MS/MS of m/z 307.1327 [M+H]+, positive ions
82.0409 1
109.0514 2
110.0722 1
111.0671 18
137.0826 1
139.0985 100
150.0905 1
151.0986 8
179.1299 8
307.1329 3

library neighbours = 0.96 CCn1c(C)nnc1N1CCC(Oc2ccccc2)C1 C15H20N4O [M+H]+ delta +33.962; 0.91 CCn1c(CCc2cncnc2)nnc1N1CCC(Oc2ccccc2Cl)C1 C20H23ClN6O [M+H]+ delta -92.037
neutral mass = 306.1247
formula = C15H19ClN4O
fragments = 179.1299 C9H15N4+; 151.0986 C7H11N4+; 139.0985 C6H11N4+; 111.0671 C4H7N4+
smiles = c1ccc(Cl)c(OC2CCN(c3nnc(C)n3CC)C2)c1
instrument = Bruker timsTOF Pro 2
collision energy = 40 eV
ccs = 166.3
